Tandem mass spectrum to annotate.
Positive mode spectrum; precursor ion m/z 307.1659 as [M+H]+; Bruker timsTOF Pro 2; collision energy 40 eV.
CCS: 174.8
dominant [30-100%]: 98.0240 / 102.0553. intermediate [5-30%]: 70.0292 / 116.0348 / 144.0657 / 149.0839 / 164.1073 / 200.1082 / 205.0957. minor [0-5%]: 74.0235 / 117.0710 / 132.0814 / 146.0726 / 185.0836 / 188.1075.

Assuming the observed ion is [M+H]+, M is 307.1659 - 1.0073 = 306.1586 Da.
The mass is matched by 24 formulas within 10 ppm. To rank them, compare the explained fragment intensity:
C16H22N2O4 +2.2 ppm, 100%
C10H23N6O3P +5.5 ppm, 99%
C9H19FN8O3 +7.2 ppm, 99%
Rather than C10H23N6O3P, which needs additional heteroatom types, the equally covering C16H22N2O4 is selected (+2.2 ppm, RDBE 7).
Major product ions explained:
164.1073 C10H14NO+, loss of C6H9NO3
149.0839 C9H11NO+, loss of C7H12NO3
102.0553 C4H8NO2+, loss of C12H15NO2
98.0240 C4H4NO2+, loss of C12H19NO2
70.0292 C3H4NO+, loss of C13H19NO3
Suggested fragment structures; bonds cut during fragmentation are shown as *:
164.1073 *Nc1c(OC)ccc2c1CCC2
149.0839 *Nc1c(O*)ccc2c1CCC2
102.0553 *CNC(=O)OCC
98.0240 *C(=O)CCNC(*)=O
Assigned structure CCOC(=O)NCCC(=O)Nc1c(OC)ccc2c1CCC2; molecular formula C16H22N2O4.
